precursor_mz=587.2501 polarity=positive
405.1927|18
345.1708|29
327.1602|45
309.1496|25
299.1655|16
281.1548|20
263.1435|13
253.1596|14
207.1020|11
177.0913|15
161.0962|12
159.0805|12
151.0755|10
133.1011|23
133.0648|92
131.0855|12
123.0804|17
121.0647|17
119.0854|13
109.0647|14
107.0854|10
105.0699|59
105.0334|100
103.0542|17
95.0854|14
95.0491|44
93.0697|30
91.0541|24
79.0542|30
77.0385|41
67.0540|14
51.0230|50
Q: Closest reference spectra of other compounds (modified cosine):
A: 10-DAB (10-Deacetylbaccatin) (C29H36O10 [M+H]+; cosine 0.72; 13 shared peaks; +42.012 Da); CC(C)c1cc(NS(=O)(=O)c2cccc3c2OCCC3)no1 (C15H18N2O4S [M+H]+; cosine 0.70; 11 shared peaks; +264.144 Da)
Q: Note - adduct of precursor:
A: [M+H]+
Q: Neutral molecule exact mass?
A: 586.2414
Q: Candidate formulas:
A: C26H45Cl2F5O2S (-1.6 ppm), C31H29F3N8O (+2.0 ppm), C31H38O11 (+2.4 ppm); 295 CHNOPSFCl formulas within 5 ppm
Q: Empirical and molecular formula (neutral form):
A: C31H38O11
Q: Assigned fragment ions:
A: 327.1602 C20H23O4+; 133.0648 C9H9O+; 105.0699 C8H9+; 105.0334 C7H5O+; 51.0230 C4H3+
Q: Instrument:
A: Orbitrap ID-X, MSn scans merged into one pseudo-MS2
Q: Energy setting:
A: stepped or merged NCE 15/20/40/60
